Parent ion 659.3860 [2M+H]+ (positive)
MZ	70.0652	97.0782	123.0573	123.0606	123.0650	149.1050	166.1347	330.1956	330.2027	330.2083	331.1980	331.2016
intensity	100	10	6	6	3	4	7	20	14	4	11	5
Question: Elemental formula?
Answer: C19H24FN3O
Question: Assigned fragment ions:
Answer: 123.0606 C8H8F+, 70.0652 C4H8N+
Question: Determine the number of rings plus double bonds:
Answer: 9
Question: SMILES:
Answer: Cc1n[nH]c(C)c1C1CCCN1C(=O)CC(C)c1ccc(F)cc1
Question: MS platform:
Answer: Bruker timsTOF Pro 2
Question: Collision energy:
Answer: 60 eV
Question: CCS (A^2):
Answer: 244.9
